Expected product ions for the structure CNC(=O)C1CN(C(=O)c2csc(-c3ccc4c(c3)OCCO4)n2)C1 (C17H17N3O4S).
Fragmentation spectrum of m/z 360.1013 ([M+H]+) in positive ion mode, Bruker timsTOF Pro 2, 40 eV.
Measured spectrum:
strong (>30%): 246.023 [C12H8NO3S+]
medium (5-30%): 264.035 218.028 [C11H8NO2S+] 174.056 167.017
weak (<5%): 245.038 [C12H9N2O2S+] 161.048
CCS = 185.3
